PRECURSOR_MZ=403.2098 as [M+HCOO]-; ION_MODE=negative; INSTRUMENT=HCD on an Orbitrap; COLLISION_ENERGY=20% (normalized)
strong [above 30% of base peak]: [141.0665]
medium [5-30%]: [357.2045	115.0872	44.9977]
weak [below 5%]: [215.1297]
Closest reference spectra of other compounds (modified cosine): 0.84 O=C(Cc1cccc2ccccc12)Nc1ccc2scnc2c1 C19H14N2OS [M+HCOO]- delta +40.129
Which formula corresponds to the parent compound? C18H26N6O2
Assigned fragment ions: 357.2045 C18H25N6O2-; 141.0665 C6H9N2O2-; 115.0872 C5H11N2O-
Which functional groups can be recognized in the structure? amide, urea, pyridine, pyrazole
Any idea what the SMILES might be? CCCc1c(NC(=O)NC(CCC)C(N)=O)cnn1-c1cc(C)ccn1
Library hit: (2S)-2-({[1-(4-methylpyridin-2-yl)-5-propyl-1H-pyrazol-4-yl]carbamoyl}amino)pentanamide
